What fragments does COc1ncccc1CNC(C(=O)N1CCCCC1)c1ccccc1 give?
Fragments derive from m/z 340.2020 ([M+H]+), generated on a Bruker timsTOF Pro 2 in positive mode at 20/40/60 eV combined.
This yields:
**TALL, over 30%** 340.2026,227.1186,174.1287,122.0605,92.0498
**MEDIUM, 5 to 30%** 94.0656,91.0546
**SHORT, up to 5%** 110.0606
CCS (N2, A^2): 180.0
